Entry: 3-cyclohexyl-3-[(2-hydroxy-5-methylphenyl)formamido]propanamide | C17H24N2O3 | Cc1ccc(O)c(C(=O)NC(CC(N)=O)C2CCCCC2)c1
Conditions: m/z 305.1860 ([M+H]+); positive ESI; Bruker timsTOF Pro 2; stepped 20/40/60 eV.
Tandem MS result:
135.0445: 100 C8H7O2+
112.1126: 67 C7H14N+
246.1495: 64 C15H20NO2+
288.1600: 62 C17H22NO3+
95.0858: 21 C7H11+
107.0496: 20 C7H7O+
77.0388: 17 C6H5+
171.1499: 14 C9H19N2O+
79.0545: 7 C6H7+
152.0714: 6 C8H10NO2+
154.1227: 6 C9H16NO+
137.0966: 5 C9H13O+
Collision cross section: 176.1
